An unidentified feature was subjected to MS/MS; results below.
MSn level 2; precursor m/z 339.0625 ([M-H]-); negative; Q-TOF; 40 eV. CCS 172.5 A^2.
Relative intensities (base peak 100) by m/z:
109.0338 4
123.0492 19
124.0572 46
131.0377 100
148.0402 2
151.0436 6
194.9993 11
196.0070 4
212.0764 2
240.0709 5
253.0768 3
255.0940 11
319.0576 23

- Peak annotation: 319.0576 C15H12FN2O3S-, 196.0070 C8H6NO3S-, 131.0377 C8H5NO-, 124.0572 C7H7FN-
- Empirical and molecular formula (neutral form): C15H14F2N2O3S
- Which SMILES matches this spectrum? CC(=O)Nc1cc(S(=O)(=O)Nc2ccc(F)c(C)c2)ccc1F
